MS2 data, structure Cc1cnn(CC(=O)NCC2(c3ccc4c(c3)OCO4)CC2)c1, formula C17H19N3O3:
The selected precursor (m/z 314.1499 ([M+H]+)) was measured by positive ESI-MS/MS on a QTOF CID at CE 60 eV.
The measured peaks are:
147.044 58
145.065 3
135.044 19
127.055 10
117.070 25
117.034 38
115.055 61
105.034 3
95.061 15
91.054 44
89.039 100
79.054 2
77.038 6
63.023 2
Ion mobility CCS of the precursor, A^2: 174.2
